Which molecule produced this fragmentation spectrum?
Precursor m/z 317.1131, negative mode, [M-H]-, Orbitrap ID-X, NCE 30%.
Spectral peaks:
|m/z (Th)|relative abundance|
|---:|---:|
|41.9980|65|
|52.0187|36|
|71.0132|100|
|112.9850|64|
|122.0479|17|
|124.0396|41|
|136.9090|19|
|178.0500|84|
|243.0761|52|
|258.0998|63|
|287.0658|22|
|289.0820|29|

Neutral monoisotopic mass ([M-H]-): 317.1131 + 1.0073 = 318.1204 Da
25 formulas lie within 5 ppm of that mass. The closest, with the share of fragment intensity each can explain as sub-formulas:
C10H19N6O4P -0.5 ppm, 77%
C11H19ClN6O3 -1.1 ppm, 77%
C14H20F2N2O2S -3.1 ppm, 81%
C16H18N2O5 -3.8 ppm, 86%
The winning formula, C16H18N2O5, shows a -3.8 ppm deviation and RDBE 9.
Can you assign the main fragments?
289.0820 C14H13N2O5-, loss of ethylene (C2H4)
287.0658 C14H11N2O5-, loss of C2H6
258.0998 C14H14N2O3-, loss of C2H3O2
243.0761 C13H11N2O3-, loss of C3H6O2 (methyl acetate or propionic acid)
178.0500 C9H8NO3-, loss of C7H9NO2
122.0479 C6H6N2O-, loss of C10H11O4
52.0187 C3H2N-, loss of C13H15NO5
41.9980 CNO-, loss of C15H17NO4; cyanate
Structural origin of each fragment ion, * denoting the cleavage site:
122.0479 *Nc1onc2c1CCC2
Conclusion: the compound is COc1cc(C(=O)Nc2onc3c2CCC3)cc(OC)c1OC, formula C16H18N2O5.
